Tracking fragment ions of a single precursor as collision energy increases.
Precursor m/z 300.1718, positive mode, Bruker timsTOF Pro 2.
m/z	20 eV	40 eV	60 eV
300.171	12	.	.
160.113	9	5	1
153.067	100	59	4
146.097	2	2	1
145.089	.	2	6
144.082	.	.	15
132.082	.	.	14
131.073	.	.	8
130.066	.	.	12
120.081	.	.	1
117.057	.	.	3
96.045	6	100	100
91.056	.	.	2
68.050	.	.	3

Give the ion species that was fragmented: [M+H]+. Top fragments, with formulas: 153.067 C7H9N2O2+, 144.082 C10H10N+, 132.082 C9H10N+, 130.066 C9H8N+. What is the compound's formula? C17H21N3O2. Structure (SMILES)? CC1CCN(Cc2cn(C)c(=O)n(C)c2=O)c2ccccc21.
